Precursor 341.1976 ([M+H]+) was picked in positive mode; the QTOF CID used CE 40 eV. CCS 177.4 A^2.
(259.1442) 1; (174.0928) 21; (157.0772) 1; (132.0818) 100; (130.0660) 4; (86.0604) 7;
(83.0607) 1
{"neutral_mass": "340.1899", "candidate_formulas": "C19H24N4O2 (+1.2 ppm), C13H30Cl2N6 (-1.7 ppm), C17H23F3N4 (+8.4 ppm), C15H20N10 (+9.1 ppm), C11H25FN6O5 (+9.6 ppm); 38 CHNOPSFCl formulas within 10 ppm", "formula": "C19H24N4O2", "fragments": "174.0928 C11H12NO+, 132.0818 C9H10N+, 86.0604 C4H8NO+", "groups": "amide, benzene ring, imidazole", "smiles": "CC(=O)N1Cc2ccccc2CC1C(=O)NCCCn1ccnc1C"}
